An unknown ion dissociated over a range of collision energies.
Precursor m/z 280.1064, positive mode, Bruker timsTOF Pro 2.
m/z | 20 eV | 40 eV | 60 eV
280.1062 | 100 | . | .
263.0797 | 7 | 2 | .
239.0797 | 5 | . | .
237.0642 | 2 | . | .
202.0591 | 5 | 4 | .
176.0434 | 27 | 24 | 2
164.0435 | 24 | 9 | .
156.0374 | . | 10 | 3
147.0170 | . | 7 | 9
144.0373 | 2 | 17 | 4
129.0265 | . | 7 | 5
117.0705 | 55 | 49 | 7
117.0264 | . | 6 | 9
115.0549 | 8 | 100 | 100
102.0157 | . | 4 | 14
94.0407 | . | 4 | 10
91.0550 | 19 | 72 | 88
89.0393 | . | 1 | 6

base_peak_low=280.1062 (C14H13F3N3+); base_peak_high=115.0549 (C9H7+)
ADDUCT: [M+H]+
FORMULA: C14H12F3N3
SMILES: FC(F)(F)c1ccnc(NC2CC2c2ccccc2)n1
